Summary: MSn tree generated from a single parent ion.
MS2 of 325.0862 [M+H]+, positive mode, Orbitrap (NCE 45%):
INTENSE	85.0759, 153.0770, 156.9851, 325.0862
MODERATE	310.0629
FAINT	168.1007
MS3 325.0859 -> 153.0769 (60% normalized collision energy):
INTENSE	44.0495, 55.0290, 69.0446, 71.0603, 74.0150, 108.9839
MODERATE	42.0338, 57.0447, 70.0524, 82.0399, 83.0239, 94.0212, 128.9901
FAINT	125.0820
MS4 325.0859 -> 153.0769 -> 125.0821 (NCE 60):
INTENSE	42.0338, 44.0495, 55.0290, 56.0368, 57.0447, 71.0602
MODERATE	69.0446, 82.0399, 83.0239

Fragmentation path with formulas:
C14H15ClFN4O2+ -(C8H6ClFO)-> C6H9N4O+ -(CO)-> C5H9N4+
{"formula": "C14H14ClFN4O2", "smiles": "COc1ncc(NC(=O)c2ccc(F)cc2Cl)c(N(C)C)n1"}
